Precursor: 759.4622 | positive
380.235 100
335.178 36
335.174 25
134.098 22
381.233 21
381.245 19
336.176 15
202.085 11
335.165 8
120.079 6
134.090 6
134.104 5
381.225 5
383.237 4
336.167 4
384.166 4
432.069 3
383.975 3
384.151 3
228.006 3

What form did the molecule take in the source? [2M+H]+. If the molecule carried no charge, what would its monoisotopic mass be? 379.2260. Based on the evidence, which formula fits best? C23H29N3O2. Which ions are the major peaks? 380.235 C23H30N3O2+; 335.174 C21H23N2O2+; 134.098 C9H12N+. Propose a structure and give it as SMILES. Cc1cccc(N2CC(C(=O)NCC(c3ccccc3)N(C)C)CC2=O)c1C. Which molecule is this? N-[2-(dimethylamino)-2-phenylethyl]-1-(2,3-dimethylphenyl)-5-oxopyrrolidine-3-carboxamide. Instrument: Bruker timsTOF Pro 2. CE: 20/40/60 eV combined. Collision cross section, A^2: 272.7.
